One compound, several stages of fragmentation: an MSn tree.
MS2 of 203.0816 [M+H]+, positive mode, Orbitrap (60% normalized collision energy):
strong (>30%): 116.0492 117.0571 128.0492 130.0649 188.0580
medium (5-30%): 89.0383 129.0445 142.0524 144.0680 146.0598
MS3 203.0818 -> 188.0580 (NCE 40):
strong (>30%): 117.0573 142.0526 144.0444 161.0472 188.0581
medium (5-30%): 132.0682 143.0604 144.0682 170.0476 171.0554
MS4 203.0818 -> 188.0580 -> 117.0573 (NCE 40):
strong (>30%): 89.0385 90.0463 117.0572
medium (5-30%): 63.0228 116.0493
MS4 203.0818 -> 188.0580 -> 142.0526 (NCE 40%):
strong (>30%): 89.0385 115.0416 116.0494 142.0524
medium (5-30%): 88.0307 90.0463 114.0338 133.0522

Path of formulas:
C11H11N2O2+ -(CH3)-> C10H8N2O2+ -(CH2O2)-> C9H6N2+
formula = C11H10N2O2
smiles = CNc1cc(C(=O)O)c2ccccc2n1
name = 2-(methylamino)quinoline-4-carboxylic acid
